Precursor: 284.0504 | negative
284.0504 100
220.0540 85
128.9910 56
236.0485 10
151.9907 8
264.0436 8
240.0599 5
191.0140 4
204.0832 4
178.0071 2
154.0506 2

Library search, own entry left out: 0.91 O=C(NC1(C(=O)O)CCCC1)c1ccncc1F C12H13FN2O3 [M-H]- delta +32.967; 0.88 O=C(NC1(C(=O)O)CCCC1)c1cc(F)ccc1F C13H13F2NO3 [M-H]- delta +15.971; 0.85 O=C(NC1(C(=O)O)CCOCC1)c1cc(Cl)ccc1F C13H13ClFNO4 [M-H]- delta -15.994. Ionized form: [M-H]-. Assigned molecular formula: C13H13ClFNO3. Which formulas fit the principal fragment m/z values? 264.0436 C13H11ClNO3-; 236.0485 C12H11ClNO2-; 220.0540 C12H11ClNO-; 151.9907 C7H3ClNO-; 128.9910 C6H3ClF-. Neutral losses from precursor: FH (hydrogen fluoride) to 264.0436. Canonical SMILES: O=C(NC1(C(=O)O)CCCC1)c1cc(Cl)ccc1F. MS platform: Bruker timsTOF Pro 2. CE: 20 eV. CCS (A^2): 165.7.
